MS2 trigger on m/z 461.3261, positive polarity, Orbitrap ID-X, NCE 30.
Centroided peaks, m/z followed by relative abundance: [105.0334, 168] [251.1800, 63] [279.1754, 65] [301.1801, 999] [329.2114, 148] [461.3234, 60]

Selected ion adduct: [M+H-H2O]+
What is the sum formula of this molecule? C28H46O6
Elucidated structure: CC(C)C(C)CC(O)C(C)(O)C1CCC2(O)C3=CC(=O)C4CC(O)C(O)CC4(C)C3CCC12C
